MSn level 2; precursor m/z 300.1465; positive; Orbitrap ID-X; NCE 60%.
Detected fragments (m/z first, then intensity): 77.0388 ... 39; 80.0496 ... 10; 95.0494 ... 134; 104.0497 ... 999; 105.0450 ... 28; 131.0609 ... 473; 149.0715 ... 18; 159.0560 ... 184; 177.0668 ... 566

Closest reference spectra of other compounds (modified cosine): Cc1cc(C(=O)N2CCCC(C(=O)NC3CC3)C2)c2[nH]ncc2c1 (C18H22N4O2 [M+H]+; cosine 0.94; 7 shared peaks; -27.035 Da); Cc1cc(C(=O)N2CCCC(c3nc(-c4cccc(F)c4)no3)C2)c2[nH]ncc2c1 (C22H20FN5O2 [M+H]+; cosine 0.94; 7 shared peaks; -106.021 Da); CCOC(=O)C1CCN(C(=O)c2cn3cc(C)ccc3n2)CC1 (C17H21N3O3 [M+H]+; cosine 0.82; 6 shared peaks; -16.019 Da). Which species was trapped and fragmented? [M+H]+. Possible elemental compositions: C10H20F3N5S (+0.2 ppm), C14H22ClN3O2 (-2.8 ppm), C15H17N5O2 (+3.3 ppm); 12 CHNOPSFCl formulas within 5 ppm. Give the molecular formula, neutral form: C15H17N5O2. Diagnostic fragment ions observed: 77.0388 = phenyl. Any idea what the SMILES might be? CCc1noc(CN(C)C(=O)c2cc(C)cc3cn[nH]c23)n1.
